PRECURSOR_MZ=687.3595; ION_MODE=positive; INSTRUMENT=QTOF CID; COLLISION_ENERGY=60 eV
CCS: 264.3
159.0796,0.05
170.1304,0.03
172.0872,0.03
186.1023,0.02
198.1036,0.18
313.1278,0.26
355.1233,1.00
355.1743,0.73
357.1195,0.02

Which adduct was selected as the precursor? [2M+Na]+. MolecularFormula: C17H24N4O3. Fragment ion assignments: 355.1743 C17H24N4NaO3+; 313.1278 C14H18N4NaO3+; 198.1036 C12H12N3+. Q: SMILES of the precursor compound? C1CNC(=O)N1C1CCCN(C(=O)c2ccc(OC(C)C)nc2)C1.
